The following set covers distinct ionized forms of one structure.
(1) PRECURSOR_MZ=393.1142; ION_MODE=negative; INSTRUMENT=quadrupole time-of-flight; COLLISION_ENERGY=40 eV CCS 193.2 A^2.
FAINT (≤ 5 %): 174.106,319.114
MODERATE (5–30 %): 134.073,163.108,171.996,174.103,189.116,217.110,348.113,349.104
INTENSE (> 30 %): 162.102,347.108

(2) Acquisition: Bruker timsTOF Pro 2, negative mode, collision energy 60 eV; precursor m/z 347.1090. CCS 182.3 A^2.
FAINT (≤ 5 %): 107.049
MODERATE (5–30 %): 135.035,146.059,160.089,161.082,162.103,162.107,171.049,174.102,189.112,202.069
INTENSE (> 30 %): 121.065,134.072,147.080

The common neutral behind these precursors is 348.1160 from 393.1142 as [M+HCOO]-; 348.1163 from 347.1090 as [M-H]-.
Question: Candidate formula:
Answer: C17H18ClFN4O
Question: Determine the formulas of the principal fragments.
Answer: from the [M+HCOO]- precursor, 347.108 C17H17ClFN4O-, 217.110 C11H13N4O-, 174.103 C10H12N3-, 162.102 C9H12N3-
Question: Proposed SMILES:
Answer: O=C(c1cc(F)cc(Cl)c1)N1CCCC(c2n[nH]c(C3CC3)n2)C1
Question: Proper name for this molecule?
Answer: 1-(3-chloro-5-fluorobenzoyl)-3-(5-cyclopropyl-1H-1,2,4-triazol-3-yl)piperidine
